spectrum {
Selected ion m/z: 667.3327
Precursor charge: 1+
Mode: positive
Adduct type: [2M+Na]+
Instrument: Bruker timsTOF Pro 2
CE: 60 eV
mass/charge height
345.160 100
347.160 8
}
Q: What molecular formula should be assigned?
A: C17H26N2O2S
Q: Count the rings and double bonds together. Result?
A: 6
